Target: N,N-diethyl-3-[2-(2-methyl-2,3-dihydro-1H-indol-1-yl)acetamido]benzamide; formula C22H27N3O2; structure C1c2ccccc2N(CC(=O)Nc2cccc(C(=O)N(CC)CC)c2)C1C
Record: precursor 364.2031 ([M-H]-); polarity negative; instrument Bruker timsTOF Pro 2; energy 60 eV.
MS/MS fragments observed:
[
91.0434/45
92.0511/38
116.0506/8
118.0665/4
131.0363/4
132.0483/3
142.0645/3
144.0826/3
159.0319/4
161.0703/2
162.0787/6
163.0874/64
163.1242/14
163.1301/3
191.1199/100
231.1159/16
]
